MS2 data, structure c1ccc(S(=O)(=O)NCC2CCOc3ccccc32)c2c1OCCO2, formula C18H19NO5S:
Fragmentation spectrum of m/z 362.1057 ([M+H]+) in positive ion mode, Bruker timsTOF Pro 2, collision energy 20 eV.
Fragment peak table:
| m/z | rel. int. | ion |
|---|---|---|
| 147.0716 | 85 |  |
| 147.0791 | 19 | C10H11O+ |
| 148.0865 | 100 |  |
| 179.0269 | 5 |  |
| 186.0677 | 4 |  |
| 251.0440 | 8 |  |
| 362.1039 | 8 | C18H20NO5S+ |
